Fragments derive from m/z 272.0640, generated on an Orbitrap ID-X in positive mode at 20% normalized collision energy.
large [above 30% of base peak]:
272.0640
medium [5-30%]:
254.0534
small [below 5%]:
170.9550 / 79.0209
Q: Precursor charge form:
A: [M+H]+
Q: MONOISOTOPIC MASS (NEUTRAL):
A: 271.0569
Q: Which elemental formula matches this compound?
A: C11H8F3N3O2
Q: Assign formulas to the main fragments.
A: 254.0534 C11H7F3N3O+
Q: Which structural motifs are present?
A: carboxylic acid, pyrazole, pyrimidine, trifluoromethyl
Q: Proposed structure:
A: C1(c2cc(C(F)(F)F)n3nc(C(=O)O)cc3n2)CC1
